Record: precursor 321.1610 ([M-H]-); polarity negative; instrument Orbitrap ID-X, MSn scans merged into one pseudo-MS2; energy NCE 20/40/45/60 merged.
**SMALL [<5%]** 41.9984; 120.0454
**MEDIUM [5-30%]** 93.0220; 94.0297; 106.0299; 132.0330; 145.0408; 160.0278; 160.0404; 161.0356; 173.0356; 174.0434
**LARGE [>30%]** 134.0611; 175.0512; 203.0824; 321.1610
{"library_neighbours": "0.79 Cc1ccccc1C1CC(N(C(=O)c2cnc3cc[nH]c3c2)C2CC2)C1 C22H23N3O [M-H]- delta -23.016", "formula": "C20H22N2O2", "fragments": "203.0824 C11H11N2O2-; 175.0512 C9H7N2O2-; 134.0611 C8H8NO-", "groups": "amide, benzene ring, pyridine", "smiles": "Cc1ccccc1C1CC(N(C(=O)c2cncc(O)c2)C2CC2)C1"}
